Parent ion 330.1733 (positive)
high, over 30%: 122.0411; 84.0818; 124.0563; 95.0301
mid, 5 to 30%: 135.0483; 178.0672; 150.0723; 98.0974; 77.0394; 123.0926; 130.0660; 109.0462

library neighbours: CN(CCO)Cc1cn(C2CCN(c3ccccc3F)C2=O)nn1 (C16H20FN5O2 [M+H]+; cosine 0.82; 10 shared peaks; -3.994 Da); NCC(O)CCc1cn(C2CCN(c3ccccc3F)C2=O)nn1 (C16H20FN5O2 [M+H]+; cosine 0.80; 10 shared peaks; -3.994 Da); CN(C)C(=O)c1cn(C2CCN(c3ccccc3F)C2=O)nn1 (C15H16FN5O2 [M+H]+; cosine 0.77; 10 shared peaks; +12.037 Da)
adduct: [M+H]+
candidate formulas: C19H24ClN3 (+0.4 ppm), C11H28ClN5O2S (+2.4 ppm), C17H20FN5O (+2.5 ppm); 34 CHNOPSFCl formulas within 10 ppm
formula: C17H20FN5O
fragments: 178.0672 C10H9FNO+, 150.0723 C9H9FN+, 135.0483 C8H6FN+, 124.0563 C7H7FN+, 122.0411 C7H5FN+, 109.0462 C7H6F+, 95.0301 C6H4F+, 84.0818 C5H10N+
name: 1-(2-fluorophenyl)-3-{4-[(pyrrolidin-1-yl)methyl]-1H-1,2,3-triazol-1-yl}pyrrolidin-2-one
smiles: O=C1C(n2cc(CN3CCCC3)nn2)CCN1c1ccccc1F
instrument: Bruker timsTOF Pro 2
collision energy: 60 eV
ccs: 184.6
